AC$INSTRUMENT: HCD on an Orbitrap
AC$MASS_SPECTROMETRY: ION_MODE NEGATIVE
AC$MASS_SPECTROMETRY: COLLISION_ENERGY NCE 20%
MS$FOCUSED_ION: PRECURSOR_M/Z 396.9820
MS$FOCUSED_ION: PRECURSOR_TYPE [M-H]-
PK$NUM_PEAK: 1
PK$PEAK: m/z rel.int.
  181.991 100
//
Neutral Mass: 397.9895
Formula: C16H12Cl2N2O4S
Fragments: 181.991 C7H4NO3S-
Smiles: O=C(CCN1C(=O)c2ccccc2S1(=O)=O)Nc1cc(Cl)ccc1Cl
